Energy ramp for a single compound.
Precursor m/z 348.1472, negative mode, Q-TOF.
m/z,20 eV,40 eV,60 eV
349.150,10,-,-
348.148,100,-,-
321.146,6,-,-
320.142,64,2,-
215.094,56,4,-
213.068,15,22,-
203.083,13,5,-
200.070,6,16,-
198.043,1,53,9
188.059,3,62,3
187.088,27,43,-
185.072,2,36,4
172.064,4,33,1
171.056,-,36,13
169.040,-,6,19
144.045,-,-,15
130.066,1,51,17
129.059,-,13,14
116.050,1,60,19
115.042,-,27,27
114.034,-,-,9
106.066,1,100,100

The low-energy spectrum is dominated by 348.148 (C19H18N5O2-), the high-energy spectrum by 106.066 (C7H8N-).
Q: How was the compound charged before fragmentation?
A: [M-H]-
Q: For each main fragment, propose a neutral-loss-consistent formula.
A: 215.094 C11H11N4O-, 203.083 C11H11N2O2-, 187.088 C11H11N2O-, 185.072 C11H9N2O-, 171.056 C10H7N2O-, 169.040 C10H5N2O-, 144.045 C9H6NO-, 130.066 C9H8N-
Q: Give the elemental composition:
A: C19H19N5O2
Q: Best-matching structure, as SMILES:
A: c1cnnn1-c1cccc(C(=O)N(C)CC(=O)Nc2ccc(C)cc2)c1
